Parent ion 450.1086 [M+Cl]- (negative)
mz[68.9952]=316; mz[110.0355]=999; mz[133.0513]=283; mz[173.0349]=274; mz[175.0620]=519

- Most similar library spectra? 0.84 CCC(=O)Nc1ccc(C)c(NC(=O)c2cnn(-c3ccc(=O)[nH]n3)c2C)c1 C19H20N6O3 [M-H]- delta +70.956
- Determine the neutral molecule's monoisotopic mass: 415.1393
- Empirical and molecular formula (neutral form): C21H17N7O3
- Structure, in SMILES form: Cc1c(C(=O)Nc2cccc(C(=O)Nc3ccncc3)c2)cnn1-c1ccc(=O)[nH]n1
- Instrument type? Orbitrap ID-X
- CE: NCE 60
